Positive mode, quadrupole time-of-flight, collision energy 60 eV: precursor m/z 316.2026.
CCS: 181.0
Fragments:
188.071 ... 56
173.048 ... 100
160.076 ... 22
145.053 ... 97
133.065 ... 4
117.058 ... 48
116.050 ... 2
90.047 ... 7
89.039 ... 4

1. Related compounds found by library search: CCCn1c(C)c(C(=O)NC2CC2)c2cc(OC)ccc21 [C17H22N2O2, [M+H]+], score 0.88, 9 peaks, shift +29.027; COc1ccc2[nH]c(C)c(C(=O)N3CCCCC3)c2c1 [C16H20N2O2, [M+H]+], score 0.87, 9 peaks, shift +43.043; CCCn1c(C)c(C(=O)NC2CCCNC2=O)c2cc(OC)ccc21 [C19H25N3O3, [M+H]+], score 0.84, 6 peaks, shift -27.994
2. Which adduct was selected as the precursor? [M+H]+
3. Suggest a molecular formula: C18H25N3O2
4. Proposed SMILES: COc1ccc2[nH]c(C)c(C(=O)NCC(C3CC3)N(C)C)c2c1
